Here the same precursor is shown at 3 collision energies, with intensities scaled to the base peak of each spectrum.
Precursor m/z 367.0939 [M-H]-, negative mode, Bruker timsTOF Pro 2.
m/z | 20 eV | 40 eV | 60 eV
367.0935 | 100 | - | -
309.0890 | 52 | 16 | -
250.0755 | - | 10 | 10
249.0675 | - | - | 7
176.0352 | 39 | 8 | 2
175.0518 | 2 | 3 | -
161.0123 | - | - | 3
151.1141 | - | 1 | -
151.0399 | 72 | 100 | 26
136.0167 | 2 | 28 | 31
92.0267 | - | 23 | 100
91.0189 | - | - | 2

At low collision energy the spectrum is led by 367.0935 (C19H15N2O6-); at high energy, 92.0267 (C6H4O-) takes over.
fragments: 309.0890 C17H13N2O4-, 176.0352 C9H6NO3-, 151.0399 C8H7O3-, 136.0167 C7H4O3-, 92.0267 C6H4O-
formula: C19H16N2O6
name: methyl 4-{[(2-methyl-1,3-dioxo-2,3-dihydro-1H-isoindol-5-yl)carbamoyl]methoxy}benzoate
smiles: COC(=O)c1ccc(OCC(=O)Nc2ccc3c(c2)C(=O)N(C)C3=O)cc1
